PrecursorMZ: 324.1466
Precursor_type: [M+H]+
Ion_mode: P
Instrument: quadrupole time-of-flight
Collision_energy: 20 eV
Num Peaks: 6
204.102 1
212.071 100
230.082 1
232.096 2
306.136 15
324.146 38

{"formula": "C17H17N5O2", "fragments": "306.136 C17H16N5O+; 212.071 C13H10NO2+", "rdbe": "12", "smiles": "n1c(NC(=O)c2cccc(OCc3cccnc3)c2)nc(C)n1C"}
